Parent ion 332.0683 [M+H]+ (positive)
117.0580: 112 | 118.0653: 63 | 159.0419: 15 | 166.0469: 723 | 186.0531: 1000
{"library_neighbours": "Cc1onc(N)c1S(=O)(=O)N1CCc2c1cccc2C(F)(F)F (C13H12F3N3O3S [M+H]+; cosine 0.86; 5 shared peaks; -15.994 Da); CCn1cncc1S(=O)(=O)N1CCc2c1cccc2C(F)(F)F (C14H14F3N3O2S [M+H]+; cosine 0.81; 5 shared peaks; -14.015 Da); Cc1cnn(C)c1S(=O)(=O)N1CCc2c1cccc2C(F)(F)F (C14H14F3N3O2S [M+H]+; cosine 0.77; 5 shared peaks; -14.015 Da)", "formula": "C13H12F3N3O2S", "fragments": "186.0531 C9H7F3N+, 118.0653 C8H8N+", "smiles": "Cn1cnc(S(=O)(=O)N2CCc3c2cccc3C(F)(F)F)c1", "instrument": "Bruker timsTOF Pro 2", "collision_energy": "60 eV", "ccs": "167.1"}
